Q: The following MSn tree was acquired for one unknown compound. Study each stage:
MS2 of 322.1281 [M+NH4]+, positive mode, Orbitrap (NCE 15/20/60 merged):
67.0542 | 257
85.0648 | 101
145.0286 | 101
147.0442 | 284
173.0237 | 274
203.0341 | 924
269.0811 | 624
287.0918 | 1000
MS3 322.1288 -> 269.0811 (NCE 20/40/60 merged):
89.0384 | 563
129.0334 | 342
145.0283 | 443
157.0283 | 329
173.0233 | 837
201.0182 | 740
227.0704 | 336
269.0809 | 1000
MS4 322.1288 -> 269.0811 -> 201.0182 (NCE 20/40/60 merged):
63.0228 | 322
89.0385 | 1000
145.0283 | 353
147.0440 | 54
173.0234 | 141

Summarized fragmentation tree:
C16H20NO6+ -(H7NO2)-> C16H13O4+ -(C5H8)-> C11H5O4+
formula	C16H16O6
class	Furanocoumarins
np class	Shikimates and Phenylpropanoids > Coumarins
smiles	CC(C)(O)C(O)COc1c2occc2cc2ccc(=O)oc12
name	Heraclenol
